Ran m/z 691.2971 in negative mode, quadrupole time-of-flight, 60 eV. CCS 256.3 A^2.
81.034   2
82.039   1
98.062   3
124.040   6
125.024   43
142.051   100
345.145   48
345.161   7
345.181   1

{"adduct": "[2M-H]-", "formula": "C18H22N2O5", "precursor_ion": "C36H43N4O10-", "fragments": "345.145 C18H21N2O5-; 142.051 C6H8NO3-; 125.024 C6H5O3-; 124.040 C6H6NO2-", "smiles": "O=C(O)C1CCC1C(=O)NC1CC(=O)N(CCOc2ccccc2)C1", "name": "2-{[5-oxo-1-(2-phenoxyethyl)pyrrolidin-3-yl]carbamoyl}cyclobutane-1-carboxylic acid"}
